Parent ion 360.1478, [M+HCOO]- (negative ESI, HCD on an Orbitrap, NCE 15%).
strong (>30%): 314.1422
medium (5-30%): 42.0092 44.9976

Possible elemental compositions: C16H18FN5O (+0.2 ppm), C18H22ClN3 (-2.0 ppm), C12H27Cl2N3O2 (+5.0 ppm); 16 CHNOPSFCl formulas within 5 ppm. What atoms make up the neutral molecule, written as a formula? C16H18FN5O. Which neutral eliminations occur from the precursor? CH2O2 (formic acid from the adduct) to 314.1422. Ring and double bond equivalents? 10. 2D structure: CCCCn1nnnc1NCc1ccc(-c2ccc(F)cc2)o1.
